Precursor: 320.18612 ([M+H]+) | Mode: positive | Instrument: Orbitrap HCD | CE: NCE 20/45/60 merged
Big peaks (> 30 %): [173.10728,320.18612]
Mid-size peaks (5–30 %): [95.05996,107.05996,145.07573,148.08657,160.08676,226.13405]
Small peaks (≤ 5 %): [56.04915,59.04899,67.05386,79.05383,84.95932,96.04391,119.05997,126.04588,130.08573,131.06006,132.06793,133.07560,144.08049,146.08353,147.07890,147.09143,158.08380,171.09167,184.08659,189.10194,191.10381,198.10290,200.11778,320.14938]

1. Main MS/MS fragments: 226.13405 C14H16N3+, 173.10728 C11H13N2+, 160.08676 C9H10N3+, 145.07573 C9H9N2+, 95.05996 C5H7N2+
2. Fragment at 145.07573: C9H9N2+
3. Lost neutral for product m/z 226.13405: C5H6N2
4. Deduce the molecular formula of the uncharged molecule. C19H21N5
5. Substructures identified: benzene ring, pyridine, pyrrolidine, imidazole
6. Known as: 1-methyl-2-[5-(pyridin-2-yl)-octahydropyrrolo[2,3-c]pyrrol-1-yl]-1H-1,3-benzodiazole
7. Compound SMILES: Cn1c(N2CCC3CN(c4ccccn4)CC32)nc2ccccc21
